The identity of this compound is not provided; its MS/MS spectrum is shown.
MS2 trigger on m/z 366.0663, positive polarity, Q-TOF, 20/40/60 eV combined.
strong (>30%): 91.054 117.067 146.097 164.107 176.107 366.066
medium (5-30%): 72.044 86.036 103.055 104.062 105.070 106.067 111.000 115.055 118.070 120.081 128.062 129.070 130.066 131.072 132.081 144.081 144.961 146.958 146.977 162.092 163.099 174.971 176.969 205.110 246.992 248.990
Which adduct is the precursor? [M+H]+
Elemental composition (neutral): C18H17Cl2NO3
Structure, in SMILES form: O=C(COc1cc(Cl)ccc1Cl)N1CCOC(c2ccccc2)C1
